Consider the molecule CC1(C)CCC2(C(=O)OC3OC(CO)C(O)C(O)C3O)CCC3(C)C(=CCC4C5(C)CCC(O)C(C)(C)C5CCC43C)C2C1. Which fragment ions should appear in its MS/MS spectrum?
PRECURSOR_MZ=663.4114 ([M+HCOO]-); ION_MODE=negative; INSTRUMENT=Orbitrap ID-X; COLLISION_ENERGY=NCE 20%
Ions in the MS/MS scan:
S, > 30 %: 455.3525 [C30H47O3-]. M, 5–30 %: 207.0500 [C7H11O7-],663.4111,617.4053 [C36H57O8-],44.9977 [CHO2-]. W, ≤ 5 %: 119.0343 [C4H7O4-],161.0446 [C6H9O5-],101.0238 [C4H5O3-].
